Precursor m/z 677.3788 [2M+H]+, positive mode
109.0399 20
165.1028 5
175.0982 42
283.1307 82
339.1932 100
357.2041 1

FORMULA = C18H22N6O
FRAGMENTS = 339.1932 C18H23N6O+; 283.1307 C14H15N6O+; 175.0982 C9H11N4+; 165.1028 C9H13N2O+; 109.0399 C5H5N2O+
SMILES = Cc1cc(C(=O)Nc2cccc(-c3ncn(C)n3)c2)nn1C(C)(C)C
NAME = 1-tert-butyl-5-methyl-N-[3-(1-methyl-1H-1,2,4-triazol-3-yl)phenyl]-1H-pyrazole-3-carboxamide
INSTRUMENT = Bruker timsTOF Pro 2
COLLISION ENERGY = stepped 20/40/60 eV
CCS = 281.0
